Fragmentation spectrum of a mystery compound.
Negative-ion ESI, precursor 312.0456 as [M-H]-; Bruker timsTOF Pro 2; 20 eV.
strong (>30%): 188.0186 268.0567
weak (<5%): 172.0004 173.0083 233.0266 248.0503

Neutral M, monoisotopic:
313.0533
Report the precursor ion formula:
C12H11FN3O4S-
Main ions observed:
268.0567 C11H11FN3O2S-; 248.0503 C11H10N3O2S-; 188.0186 C7H7FNO2S-; 173.0083 C7H6FO2S-
What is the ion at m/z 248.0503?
C11H10N3O2S-
Which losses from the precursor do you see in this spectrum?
CO2 (carbon dioxide) to 268.0567
Identify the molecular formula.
C12H12FN3O4S
Rings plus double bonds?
8
Q: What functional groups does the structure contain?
carboxylic acid, sulfonamide, benzene ring, pyrazole, aryl fluoride
Which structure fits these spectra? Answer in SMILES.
Cc1cccc(S(=O)(=O)Nc2cc(C(=O)O)n(C)n2)c1F
